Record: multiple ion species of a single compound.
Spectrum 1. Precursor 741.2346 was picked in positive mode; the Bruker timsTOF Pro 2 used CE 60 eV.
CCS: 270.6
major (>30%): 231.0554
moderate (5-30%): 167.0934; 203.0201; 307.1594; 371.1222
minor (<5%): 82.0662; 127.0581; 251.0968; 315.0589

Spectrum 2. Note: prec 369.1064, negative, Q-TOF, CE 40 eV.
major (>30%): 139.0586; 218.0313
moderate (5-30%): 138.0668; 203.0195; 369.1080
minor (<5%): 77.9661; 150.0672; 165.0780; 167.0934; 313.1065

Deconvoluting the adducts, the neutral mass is 370.1137 from 741.2346 as [2M+H]+, 370.1137 from 369.1064 as [M-H]-.
{"formula": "C15H22N4O3S2", "fragments": "from the [M-H]- precursor, 218.0313 C8H12NO2S2-; 139.0586 C8H11S-; 138.0668 C6H8N3O-; 77.9661 NO2S-", "smiles": "CC(C)(C)c1ccc(S(=O)(=O)N2CCC(c3nc(=O)[nH][nH]3)CC2)s1"}
